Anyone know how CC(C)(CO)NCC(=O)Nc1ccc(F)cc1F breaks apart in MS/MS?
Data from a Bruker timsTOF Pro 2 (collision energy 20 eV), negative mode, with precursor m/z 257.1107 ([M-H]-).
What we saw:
257.109 18 C12H15F2N2O2-
237.102 6 C12H14FN2O2-
165.056 3
165.046 3
136.020 47 C7H3FNO-
128.032 100 C6H4F2N-
Collision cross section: 156.6
